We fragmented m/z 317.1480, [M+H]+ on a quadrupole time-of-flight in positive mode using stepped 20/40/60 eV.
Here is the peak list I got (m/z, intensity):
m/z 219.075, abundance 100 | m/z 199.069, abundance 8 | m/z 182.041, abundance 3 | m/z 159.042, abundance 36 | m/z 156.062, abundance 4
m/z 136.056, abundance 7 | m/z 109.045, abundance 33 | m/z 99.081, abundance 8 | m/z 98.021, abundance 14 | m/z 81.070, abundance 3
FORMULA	C15H19F3N2O2
SMILES	CC1(NC(=O)NC(c2ccccc2)C(F)(F)F)CCOCC1
